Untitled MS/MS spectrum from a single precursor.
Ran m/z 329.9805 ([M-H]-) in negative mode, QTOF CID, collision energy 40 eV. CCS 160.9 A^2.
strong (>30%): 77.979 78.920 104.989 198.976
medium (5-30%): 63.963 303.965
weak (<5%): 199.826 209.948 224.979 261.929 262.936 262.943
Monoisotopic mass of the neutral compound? 330.9878
Precursor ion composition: C12H13BrNO3S-
Peak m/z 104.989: C2H3NO2S-
The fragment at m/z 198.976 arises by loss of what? C4H5NO2S
MolecularFormula: C12H14BrNO3S
What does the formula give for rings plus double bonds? 6
2D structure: C#CC(C)NS(=O)(=O)Cc1cc(OC)ccc1Br
